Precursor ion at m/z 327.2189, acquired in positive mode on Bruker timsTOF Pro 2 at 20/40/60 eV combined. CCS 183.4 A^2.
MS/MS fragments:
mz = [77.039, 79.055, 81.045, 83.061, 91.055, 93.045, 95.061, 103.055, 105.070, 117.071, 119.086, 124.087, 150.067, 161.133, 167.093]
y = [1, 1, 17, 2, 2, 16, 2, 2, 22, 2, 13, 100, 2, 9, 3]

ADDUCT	[M+H]+
FORMULA	C19H26N4O
GROUPS	urea; benzene ring
SMILES	Cc1cccc(C(NC(=O)N(C)Cc2cnccn2)C(C)(C)C)c1
NAME	1-[2,2-dimethyl-1-(3-methylphenyl)propyl]-3-methyl-3-[(pyrazin-2-yl)methyl]urea
